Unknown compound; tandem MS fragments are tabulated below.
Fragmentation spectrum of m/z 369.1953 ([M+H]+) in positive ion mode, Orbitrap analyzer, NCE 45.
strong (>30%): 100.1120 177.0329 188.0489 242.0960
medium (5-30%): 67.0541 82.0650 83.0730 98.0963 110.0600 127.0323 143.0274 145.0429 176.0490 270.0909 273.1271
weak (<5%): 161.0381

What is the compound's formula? C17H28N4O3S. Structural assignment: O=S(=O)(c1cn(CC)cn1)N1CCC(C(=O)N2CCC(C)CC2)CC1.
